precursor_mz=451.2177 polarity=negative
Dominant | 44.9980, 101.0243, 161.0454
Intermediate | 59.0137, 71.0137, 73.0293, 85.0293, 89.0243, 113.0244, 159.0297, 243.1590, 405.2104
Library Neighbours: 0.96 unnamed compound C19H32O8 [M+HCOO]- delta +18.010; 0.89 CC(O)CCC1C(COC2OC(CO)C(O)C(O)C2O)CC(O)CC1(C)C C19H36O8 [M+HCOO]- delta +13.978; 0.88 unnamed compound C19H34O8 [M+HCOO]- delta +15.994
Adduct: [M+HCOO]-
Neutral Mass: 406.2203
Formula: C19H34O9
Class: Terpene glycosides
Smiles: CC(O)C=CC1(O)C(C)C(O)C(OC2OC(CO)C(O)C(O)C2O)CC1(C)C
Instrument: Orbitrap ID-X
Collision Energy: NCE 30%
